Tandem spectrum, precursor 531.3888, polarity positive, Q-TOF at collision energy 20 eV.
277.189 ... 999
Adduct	[2M+Na]+
Formula	C14H26N2O2
